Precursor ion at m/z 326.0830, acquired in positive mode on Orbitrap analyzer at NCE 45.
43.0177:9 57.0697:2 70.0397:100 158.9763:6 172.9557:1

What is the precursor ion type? [M+H]+. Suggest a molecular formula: C15H17Cl2N3O. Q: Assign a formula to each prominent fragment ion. 70.0397 C2H4N3+. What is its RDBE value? 8. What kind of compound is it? Phenylpropanoids and polyketides > Cinnamyl alcohols. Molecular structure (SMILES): CC(C)(C)C(O)C(=Cc1ccc(Cl)cc1Cl)n1cncn1. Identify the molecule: Diniconazole.
